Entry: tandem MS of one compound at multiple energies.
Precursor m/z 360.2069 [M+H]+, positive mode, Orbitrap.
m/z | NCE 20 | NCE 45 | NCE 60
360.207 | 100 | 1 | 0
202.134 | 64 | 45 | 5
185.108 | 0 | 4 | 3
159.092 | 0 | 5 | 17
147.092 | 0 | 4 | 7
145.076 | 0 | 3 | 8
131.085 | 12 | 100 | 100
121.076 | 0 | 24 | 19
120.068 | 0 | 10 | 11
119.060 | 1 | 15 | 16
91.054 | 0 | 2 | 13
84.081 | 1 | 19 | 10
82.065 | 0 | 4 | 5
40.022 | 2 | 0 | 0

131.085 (C10H11+) becomes the base peak at high energy, while 360.207 (C23H26N3O+) holds that role at low energy.
FRAGMENTS: 202.134 C12H16N3+, 159.092 C10H11N2+, 131.085 C10H11+, 119.060 C7H7N2+, 91.054 C7H7+, 84.081 C5H10N+
FORMULA: C23H25N3O
SMILES: O=C(C1CCCc2ccccc21)N1CCC(c2c[nH]c3ncccc23)CC1
